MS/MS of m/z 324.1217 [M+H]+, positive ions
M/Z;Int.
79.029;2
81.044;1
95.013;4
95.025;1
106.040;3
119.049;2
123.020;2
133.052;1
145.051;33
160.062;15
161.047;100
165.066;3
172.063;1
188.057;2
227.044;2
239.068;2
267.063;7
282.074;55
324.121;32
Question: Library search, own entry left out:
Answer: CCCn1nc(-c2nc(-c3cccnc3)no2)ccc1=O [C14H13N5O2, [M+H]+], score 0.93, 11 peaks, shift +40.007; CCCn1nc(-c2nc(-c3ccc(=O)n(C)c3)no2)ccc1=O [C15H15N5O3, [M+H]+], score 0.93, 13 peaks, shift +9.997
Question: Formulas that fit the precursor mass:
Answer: C15H13N7O2 (+4.2 ppm), C15H21N3OS2 (+5.6 ppm), C20H13N5 (-8.3 ppm), C8H20ClF2N5O4 (-8.6 ppm); 50 CHNOPSFCl formulas within 10 ppm
Question: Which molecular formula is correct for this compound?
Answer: C15H13N7O2
Question: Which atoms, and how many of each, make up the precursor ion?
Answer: C15H14N7O2+
Question: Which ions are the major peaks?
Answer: 282.074 C12H8N7O2+; 161.047 C7H5N4O+; 160.062 C7H6N5+; 145.051 C7H5N4+
Question: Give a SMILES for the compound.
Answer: CCCn1nc(-c2nc(-c3cnc4cnccn34)no2)ccc1=O
Question: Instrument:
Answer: Bruker timsTOF Pro 2
Question: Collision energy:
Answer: 40 eV
